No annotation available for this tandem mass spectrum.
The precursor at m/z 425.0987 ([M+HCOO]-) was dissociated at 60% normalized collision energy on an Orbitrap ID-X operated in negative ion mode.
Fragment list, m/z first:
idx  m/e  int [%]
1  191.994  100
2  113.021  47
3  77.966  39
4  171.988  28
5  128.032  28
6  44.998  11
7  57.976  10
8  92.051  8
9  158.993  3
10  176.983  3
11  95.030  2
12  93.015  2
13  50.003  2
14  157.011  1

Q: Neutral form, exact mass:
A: 380.1006
Q: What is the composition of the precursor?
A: C19H19F2N2O5S-
Q: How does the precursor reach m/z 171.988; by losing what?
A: C13H16FNO3
Q: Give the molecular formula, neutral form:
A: C18H18F2N2O3S
Q: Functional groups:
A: amide, sulfonamide, benzene ring, piperidine, aryl fluoride
Q: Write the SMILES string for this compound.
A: O=C(Nc1ccccc1)C1CCN(S(=O)(=O)c2cccc(F)c2F)CC1
